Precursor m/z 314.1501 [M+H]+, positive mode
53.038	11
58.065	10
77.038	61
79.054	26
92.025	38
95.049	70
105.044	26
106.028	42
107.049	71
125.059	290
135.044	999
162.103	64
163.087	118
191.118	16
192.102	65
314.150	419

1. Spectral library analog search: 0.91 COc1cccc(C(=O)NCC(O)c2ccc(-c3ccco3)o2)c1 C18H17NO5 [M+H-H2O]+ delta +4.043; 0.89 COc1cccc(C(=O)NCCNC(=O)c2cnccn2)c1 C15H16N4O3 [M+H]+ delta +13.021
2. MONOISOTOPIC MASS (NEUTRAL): 313.1426
3. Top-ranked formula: C17H19N3O3
4. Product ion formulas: 192.102 C11H14NO2+; 163.087 C9H11N2O+; 135.044 C8H7O2+; 107.049 C7H7O+; 95.049 C6H7O+
5. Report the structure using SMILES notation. COc1cccc(C(=O)NCCCNC(=O)c2ccncc2)c1
6. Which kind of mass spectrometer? Orbitrap ID-X
7. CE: stepped or merged NCE 20/30/60
